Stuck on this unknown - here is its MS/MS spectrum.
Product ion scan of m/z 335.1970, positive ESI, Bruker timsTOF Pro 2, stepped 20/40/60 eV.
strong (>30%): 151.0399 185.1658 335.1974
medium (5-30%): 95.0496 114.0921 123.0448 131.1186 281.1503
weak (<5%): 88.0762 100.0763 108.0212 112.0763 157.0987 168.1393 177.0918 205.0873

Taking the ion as [M+H]+, the neutral mass is 335.1970 - 1.0073 = 334.1897 Da.
10 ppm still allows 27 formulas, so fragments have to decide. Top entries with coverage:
C18H26N2O4 +1.4 ppm, 99%
C16H28F2N2OS +2.0 ppm, 84%
C13H27ClN6O2 +4.0 ppm, 91%
C12H27N6O3P +4.5 ppm, 74%
C11H23FN8O3 +6.0 ppm, 77%
Most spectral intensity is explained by C18H26N2O4; it sits at +1.4 ppm with RDBE 7.
Fragment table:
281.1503 C14H21N2O4+, loss of C4H6
185.1658 C10H21N2O+, loss of C8H6O3
151.0399 C8H7O3+, loss of C10H20N2O
131.1186 C6H15N2O+, loss of C12H12O3
123.0448 C7H7O2+, loss of C11H20N2O2
114.0921 C6H12NO+, loss of C12H15NO3
95.0496 C6H7O+, loss of C12H20N2O3
Product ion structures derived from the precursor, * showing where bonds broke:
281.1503 *N(CC1CN(C)CCO1)C(=O)c1cc(OC)ccc1O
185.1658 *N(CC1CC1)CC1CN(C)CCO1
151.0399 *C(=O)c1cc(OC)ccc1O
131.1186 *N(*)CC1CN(C)CCO1
The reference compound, COc1ccc(O)c(C(=O)N(CC2CC2)CC2CN(C)CCO2)c1, has the formula C18H26N2O4.
